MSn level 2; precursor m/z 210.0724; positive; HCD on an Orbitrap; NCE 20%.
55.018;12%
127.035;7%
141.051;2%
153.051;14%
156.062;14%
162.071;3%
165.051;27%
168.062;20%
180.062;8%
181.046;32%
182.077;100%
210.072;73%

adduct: [M+H-H2O]+
neutral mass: 227.0758
formula: C11H11F2NO2
neutral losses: CO (carbon monoxide) to 182.077
smiles: c1cc(F)cc(F)c1C1CNCC1C(=O)O
name: (3S,4R)-4-(2,4-DIFLUOROPHENYL)PYRROLIDINE-3-CARBOXYLIC ACID
